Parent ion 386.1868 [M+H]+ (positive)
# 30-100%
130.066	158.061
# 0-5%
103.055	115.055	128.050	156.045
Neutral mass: 385.1790
Candidate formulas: C24H23N3O2 (+1.3 ppm), C16H28ClN7S (-5.2 ppm), C13H31N5O4S2 (-5.8 ppm), C14H27N9S2 (-9.2 ppm); 77 CHNOPSFCl formulas within 10 ppm
Molecular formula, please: C24H23N3O2
Label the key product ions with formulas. 158.061 C10H8NO+, 130.066 C9H8N+, 128.050 C9H6N+
Elucidated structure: COc1ccc2[nH]cc(C3=CCN(Cc4cc5ccccc5[nH]c4=O)CC3)c2c1
Structure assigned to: 3-{[4-(5-methoxy-1H-indol-3-yl)-1,2,3,6-tetrahydropyridin-1-yl]methyl}-1,2-dihydroquinolin-2-one
Instrument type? Bruker timsTOF Pro 2
Energy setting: 60 eV
Collision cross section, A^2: 201.9
